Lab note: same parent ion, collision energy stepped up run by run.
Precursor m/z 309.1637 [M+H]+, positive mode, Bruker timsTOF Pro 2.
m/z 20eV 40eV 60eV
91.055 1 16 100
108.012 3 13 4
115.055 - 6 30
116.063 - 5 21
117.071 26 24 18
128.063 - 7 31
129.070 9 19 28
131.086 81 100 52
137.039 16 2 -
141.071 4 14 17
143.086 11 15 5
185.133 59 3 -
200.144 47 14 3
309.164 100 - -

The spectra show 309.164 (C16H25N2O2S+) as the strongest signal at low energy, with 91.055 (C7H7+) taking its place at high energy.
Write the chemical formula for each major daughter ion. 200.144 C14H18N+; 185.133 C14H17+; 143.086 C11H11+; 141.071 C11H9+; 131.086 C10H11+; 129.070 C10H9+; 128.063 C10H8+; 117.071 C9H9+
Composition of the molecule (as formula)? C16H24N2O2S
Deduced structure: CN(C)S(=O)(=O)N1CCCC1C1CCCc2ccccc21
